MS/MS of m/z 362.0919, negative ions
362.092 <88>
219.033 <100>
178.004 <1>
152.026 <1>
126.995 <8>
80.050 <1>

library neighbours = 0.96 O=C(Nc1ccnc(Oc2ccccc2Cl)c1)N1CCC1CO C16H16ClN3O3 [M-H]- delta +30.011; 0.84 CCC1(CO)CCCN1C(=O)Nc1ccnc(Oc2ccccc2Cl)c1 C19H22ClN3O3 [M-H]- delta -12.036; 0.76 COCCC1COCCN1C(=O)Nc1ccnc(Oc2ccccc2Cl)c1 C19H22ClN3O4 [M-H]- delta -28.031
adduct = [M-H]-
formula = C17H18ClN3O4
fragments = 219.033 C11H8ClN2O-; 126.995 C6H4ClO-
smiles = O=C(Nc1ccnc(Oc2ccccc2Cl)c1)N1CC(O)CC1CO
instrument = Bruker timsTOF Pro 2
collision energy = stepped 20/40/60 eV
ccs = 190.7
